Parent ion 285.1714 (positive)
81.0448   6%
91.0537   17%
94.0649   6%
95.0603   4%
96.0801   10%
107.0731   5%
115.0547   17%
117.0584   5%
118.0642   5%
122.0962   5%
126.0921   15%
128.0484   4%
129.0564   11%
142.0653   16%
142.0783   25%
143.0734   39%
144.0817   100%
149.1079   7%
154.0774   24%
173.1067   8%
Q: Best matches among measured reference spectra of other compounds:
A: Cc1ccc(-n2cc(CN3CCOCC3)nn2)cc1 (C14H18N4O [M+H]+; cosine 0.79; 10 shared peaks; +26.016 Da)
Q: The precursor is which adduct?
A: [M+H]+
Q: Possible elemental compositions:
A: C16H20N4O (+1.5 ppm), C12H25FO6 (+2.1 ppm), C11H26FN2O3P (-8.4 ppm), C12H26ClFN2O2 (-9.0 ppm), C9H25N4O4P (+9.8 ppm); 17 CHNOPSFCl formulas within 10 ppm
Q: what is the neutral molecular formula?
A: C16H20N4O
Q: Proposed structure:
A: Cc1ccccc1-n1cc(CN2CC(O)C3(CC3)C2)nn1
Q: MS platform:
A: Bruker timsTOF Pro 2
Q: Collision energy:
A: 40 eV
Q: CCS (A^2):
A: 174.5
